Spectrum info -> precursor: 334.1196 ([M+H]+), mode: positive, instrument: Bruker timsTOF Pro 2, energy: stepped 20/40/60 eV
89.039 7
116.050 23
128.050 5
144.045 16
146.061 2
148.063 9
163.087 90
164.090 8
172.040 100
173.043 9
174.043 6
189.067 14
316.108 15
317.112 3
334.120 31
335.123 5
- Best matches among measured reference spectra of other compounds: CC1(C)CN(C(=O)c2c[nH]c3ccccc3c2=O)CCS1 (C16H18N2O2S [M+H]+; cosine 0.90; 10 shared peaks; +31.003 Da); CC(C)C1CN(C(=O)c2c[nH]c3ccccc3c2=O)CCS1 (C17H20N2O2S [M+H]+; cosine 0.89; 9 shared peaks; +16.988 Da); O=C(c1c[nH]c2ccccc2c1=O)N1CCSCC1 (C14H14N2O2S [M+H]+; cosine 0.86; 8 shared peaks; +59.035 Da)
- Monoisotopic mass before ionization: 333.1113
- Formulas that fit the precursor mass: C13H21Cl2N5O (0.0 ppm), C19H15N3O3 (+2.9 ppm), C15H19F3NO2P (+5.3 ppm), C14H21F2N3S2 (-6.5 ppm), C24H15NO (-9.1 ppm); 70 CHNOPSFCl formulas within 10 ppm
- So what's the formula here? C19H15N3O3
- What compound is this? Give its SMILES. CCc1nc2cc(NC(=O)c3c[nH]c4ccccc4c3=O)ccc2o1
